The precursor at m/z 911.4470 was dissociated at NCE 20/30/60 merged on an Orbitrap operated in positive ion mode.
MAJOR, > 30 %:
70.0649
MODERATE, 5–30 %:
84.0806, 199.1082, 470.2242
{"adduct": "[M+H]+", "formula": "C39H62N10O15", "groups": "carboxylic acid, amide, alcohol, primary amine, pyrrolidine", "smiles": "CC(=O)NC(CCCCN)C(=O)N1CCCC1C(=O)NC(CO)C(=O)NC(CO)C(=O)N1CCCC1C(=O)N1CCCC1C(=O)NC(CCC(=O)O)C(=O)NC(CCC(N)=O)C(=O)O"}
